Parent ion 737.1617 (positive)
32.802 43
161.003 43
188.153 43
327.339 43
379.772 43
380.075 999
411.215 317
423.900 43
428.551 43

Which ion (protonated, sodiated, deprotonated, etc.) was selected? [2M+Na]+
Formula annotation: C16H15ClF3N3O
Elemental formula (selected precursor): C32H30Cl2F6N6NaO2+
Instrument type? Bruker timsTOF Pro 2
CE: 40 eV
CCS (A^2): 264.0
